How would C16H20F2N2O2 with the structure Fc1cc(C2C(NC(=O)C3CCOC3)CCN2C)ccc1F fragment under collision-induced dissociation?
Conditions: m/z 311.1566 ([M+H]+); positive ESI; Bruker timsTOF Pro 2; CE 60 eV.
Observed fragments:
109.0449 = 9 C7H6F+
127.0359 = 100 C7H5F2+
133.0453 = 74 C9H6F+
139.0357 = 8 C8H5F2+
145.0453 = 27 C10H6F+
151.0364 = 26 C9H5F2+
153.0486 = 54
154.0477 = 17 C8H6F2N+
164.0434 = 32 C10H6F2+
166.0468 = 9 C9H6F2N+
167.0547 = 8 C9H7F2N+
179.0546 = 28 C10H7F2N+
180.0618 = 32 C10H8F2N+
181.0696 = 20 C10H9F2N+
194.0773 = 34 C11H10F2N+
196.0936 = 37 C11H12F2N+
CCS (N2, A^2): 171.8
